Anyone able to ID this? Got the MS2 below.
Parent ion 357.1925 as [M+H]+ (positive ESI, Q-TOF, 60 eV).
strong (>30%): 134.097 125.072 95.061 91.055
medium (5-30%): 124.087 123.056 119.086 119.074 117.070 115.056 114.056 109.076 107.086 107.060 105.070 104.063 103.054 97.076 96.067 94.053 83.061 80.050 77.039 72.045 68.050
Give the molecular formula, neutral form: C19H24N4O3
Structure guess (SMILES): CCc1cc(NC(=O)C2OCC(=O)N(C)C2c2cnn(C)c2)ccc1C
